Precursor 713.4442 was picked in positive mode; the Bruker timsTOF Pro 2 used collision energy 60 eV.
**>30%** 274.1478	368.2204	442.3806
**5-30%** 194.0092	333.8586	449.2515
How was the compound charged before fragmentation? [2M+Na]+. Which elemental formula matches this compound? C17H27N7O. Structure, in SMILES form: CN(C)c1ncc(CNC2CCCCC2Cc2n[nH]c(=O)n2C)cn1.
